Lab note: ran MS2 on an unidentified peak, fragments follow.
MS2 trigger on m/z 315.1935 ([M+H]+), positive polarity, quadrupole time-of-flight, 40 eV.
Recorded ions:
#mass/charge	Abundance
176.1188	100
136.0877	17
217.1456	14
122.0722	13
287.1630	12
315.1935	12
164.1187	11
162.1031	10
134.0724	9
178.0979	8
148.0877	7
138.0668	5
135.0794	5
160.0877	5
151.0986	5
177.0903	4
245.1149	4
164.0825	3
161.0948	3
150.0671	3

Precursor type [M+H]+; M(neutral) = 315.1935 - 1.0073 = 314.1862 Da.
10 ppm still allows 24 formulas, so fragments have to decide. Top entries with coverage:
C16H22N6O +2.3 ppm, 100%
C20H26O3 -6.3 ppm, 92%
C15H26N2O5 +6.5 ppm, 95%
C17H27FO4 -9.9 ppm, 93%
C16H22N6O is favoured by the fragmentation data (+2.3 ppm; RDBE 9).
Top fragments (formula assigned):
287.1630 C14H19N6O+, loss of ethylene (C2H4)
178.0979 C9H12N3O+, loss of C7H11N3
176.1188 C10H14N3+, loss of C6H9N3O
164.1187 C9H14N3+, loss of C7H9N3O
162.1031 C9H12N3+, loss of C7H11N3O
148.0877 C8H10N3+, loss of C8H13N3O
136.0877 C7H10N3+, loss of C9H13N3O
134.0724 C7H8N3+, loss of C9H15N3O
122.0722 C6H8N3+, loss of C10H15N3O
Candidate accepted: CCOc1cc(N2CCCC(c3nncn3C3CC3)C2)ncn1, C16H22N6O.
